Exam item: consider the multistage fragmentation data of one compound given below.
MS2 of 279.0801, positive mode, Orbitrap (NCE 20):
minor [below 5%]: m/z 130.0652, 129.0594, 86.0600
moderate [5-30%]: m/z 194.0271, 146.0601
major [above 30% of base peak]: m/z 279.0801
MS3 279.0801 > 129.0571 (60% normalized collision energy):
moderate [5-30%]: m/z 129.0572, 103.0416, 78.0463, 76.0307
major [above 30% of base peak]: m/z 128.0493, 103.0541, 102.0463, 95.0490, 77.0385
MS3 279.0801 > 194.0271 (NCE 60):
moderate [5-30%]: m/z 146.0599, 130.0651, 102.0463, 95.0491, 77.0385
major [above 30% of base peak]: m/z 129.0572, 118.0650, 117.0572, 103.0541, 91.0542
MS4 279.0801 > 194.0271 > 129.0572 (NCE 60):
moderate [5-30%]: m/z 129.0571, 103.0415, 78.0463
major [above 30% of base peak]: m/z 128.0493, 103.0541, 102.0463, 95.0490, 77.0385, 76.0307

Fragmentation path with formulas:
C13H15N2O3S+ -(C4H8NO3S)-> C9H7N+
C13H15N2O3S+ -(C4H7NO)-> C9H8NO2S+ -(HO2S)-> C9H7N+
1. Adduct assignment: [M+H]+
2. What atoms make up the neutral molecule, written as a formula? C13H14N2O3S
3. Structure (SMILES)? O=S(=O)(c1cccc2cnccc12)N1CCOCC1
